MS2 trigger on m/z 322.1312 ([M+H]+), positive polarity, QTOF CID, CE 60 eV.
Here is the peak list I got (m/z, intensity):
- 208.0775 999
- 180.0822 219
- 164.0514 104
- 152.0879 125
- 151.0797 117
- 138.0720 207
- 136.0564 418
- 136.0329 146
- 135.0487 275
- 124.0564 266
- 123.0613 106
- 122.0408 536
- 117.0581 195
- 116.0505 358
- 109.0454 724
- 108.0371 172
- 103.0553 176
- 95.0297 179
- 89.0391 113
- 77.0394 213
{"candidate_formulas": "C14H16FN5O3 (+0.6 ppm), C11H20ClF4N3O (+2.6 ppm), C9H16F5N5O2 (+4.7 ppm), C12H23F4NS2 (+9.7 ppm); 45 CHNOPSFCl formulas within 10 ppm", "formula": "C14H16FN5O3", "fragments": "208.0775 C11H11FNO2+, 122.0408 C7H5FN+, 109.0454 C7H6F+", "diagnostic_ions": "109.0454 = fluorobenzyl", "groups": "amide, aniline nitrogen, benzene ring, morpholine, aryl fluoride", "smiles": "O=C(NCc1n[nH]c(=O)[nH]1)c1ccc(N2CCOCC2)c(F)c1", "name": "3-fluoro-4-(morpholin-4-yl)-N-[(5-oxo-4,5-dihydro-1H-1,2,4-triazol-3-yl)methyl]benzamide"}
